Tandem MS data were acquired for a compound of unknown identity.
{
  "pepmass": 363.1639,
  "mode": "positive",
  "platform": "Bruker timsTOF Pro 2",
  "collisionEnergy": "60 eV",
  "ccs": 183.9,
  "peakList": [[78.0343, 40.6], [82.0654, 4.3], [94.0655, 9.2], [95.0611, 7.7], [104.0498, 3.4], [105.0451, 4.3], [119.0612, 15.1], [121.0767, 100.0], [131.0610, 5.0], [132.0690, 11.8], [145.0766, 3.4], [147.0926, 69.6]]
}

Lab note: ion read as [M+H]+, so M = 363.1639 - 1.0073 = 362.1566 Da.
How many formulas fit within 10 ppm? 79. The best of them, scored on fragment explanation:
C15H21F3N4O3 +0.1 ppm, 100%
C21H22N4S +0.3 ppm, 100%
C13H18N10O3 +0.8 ppm, 100%
C18H20F2N4O2 +3.3 ppm, 100%
C23H23ClN2 +4.5 ppm, 100%
Fragment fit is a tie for C18H20F2N4O2 and C21H22N4S. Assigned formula C18H20F2N4O2 (+3.3 ppm, RDBE 10).
Annotated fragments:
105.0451 C6H5N2+, loss of C12H16F2N2O2
104.0498 C7H6N+, loss of C11H15F2N3O2
94.0655 C6H8N+, loss of C12H13F2N3O2
82.0654 C5H8N+, loss of C13H13F2N3O2
78.0343 C5H4N+, loss of C13H17F2N3O2
Assign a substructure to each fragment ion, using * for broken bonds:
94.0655 *Nc1ccccc1*
78.0343 *c1ccccn1
So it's O=C(CN1CCN(c2ccccn2)CC1)Nc1ccccc1OC(F)F, which fits C18H20F2N4O2.
